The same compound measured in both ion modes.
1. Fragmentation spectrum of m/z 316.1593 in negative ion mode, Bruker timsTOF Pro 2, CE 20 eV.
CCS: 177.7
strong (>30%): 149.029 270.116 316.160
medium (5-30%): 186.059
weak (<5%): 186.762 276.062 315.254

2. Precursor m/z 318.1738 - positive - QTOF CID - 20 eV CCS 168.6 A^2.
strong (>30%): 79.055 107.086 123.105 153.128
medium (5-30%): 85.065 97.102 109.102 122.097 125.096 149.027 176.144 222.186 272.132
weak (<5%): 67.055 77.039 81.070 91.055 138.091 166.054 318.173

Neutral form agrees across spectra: 317.1666 from 316.1593 as [M-H]-, 317.1665 from 318.1738 as [M+H]+.
Which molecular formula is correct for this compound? C15H27NO4S. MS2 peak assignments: from the [M+H]+ precursor, 153.128 C10H17O+; 125.096 C8H13O+; 123.105 C8H13N+; 107.086 C8H11+; 79.055 C6H7+. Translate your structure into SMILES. N(C1CC(OCC)C12CCCC2)S(=O)(=O)C1(COC)CC1.
